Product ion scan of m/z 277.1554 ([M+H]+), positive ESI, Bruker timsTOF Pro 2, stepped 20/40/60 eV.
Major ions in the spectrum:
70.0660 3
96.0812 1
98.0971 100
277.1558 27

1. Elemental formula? C15H20N2O3
2. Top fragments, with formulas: 98.0971 C6H12N+, 70.0660 C4H8N+
3. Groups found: carboxylic acid, amide, tertiary amine, benzene ring, piperidine
4. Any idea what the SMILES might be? Cc1ccc(NC(=O)C2CCCCN2C)cc1C(=O)O
